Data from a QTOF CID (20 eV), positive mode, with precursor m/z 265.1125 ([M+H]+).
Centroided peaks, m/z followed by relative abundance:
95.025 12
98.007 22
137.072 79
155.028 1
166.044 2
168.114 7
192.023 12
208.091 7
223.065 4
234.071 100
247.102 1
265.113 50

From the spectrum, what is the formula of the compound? C12H16N4OS. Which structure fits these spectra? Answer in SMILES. CC(C)n1ccc(C(=O)N(C)Cc2cscn2)n1.
